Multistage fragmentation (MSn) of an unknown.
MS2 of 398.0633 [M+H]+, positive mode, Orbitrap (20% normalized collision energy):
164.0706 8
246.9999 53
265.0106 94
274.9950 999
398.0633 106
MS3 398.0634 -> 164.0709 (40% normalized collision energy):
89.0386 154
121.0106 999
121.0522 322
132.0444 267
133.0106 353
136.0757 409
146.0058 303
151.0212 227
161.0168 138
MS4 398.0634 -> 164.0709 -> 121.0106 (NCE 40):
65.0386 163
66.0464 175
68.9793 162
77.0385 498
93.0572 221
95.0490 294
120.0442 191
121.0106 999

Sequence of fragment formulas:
C19H16N3O3S2+ -(C10H6N2OS2)-> C9H10NO2+
FORMULA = C19H15N3O3S2
SMILES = c1csc(-c2csc3ncn(CC(=O)Nc4ccccc4OC)c(=O)c23)c1
